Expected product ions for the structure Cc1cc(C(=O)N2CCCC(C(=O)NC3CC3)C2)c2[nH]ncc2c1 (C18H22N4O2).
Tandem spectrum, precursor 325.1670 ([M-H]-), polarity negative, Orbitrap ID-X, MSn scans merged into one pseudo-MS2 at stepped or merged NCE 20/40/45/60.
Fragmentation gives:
41.9983	27
119.0502	10
129.0458	10
130.0536	9
131.0615	70
138.0923	10
155.0490	20
156.0567	100
174.0670	27
325.1687	12
